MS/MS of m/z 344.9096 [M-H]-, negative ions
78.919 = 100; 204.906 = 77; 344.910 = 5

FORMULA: C11H8BrClN2O2S
PRECURSOR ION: C11H7BrClN2O2S-
FRAGMENTS: 204.906 C6H3BrClO-; 78.919 Br-
DIAGNOSTIC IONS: 78.919 = bromide
GROUPS: amide, benzene ring, thiazole, aryl chloride, aryl bromide
SMILES: c1cc(OCC(=O)Nc2nccs2)c(Br)cc1Cl
NAME: 2-(2-bromo-4-chlorophenoxy)-N-(1,3-thiazol-2-yl)acetamide
INSTRUMENT: Orbitrap ID-X, MSn scans merged into one pseudo-MS2
COLLISION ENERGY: stepped or merged NCE 20/30/40/60
